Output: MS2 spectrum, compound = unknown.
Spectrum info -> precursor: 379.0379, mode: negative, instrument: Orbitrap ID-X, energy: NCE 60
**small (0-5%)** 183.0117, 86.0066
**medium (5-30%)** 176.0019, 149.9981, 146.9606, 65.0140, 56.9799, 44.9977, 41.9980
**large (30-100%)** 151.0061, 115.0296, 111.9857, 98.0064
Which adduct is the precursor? [M+HCOO]-
Label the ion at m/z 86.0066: C3H4NS-
Which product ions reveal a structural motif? 41.9980 = cyanate
Elemental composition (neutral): C13H11ClN6OS
Total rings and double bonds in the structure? 11
Compound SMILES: Cc1ncc(CNC(=O)c2ccc(-n3cnnn3)cc2Cl)s1
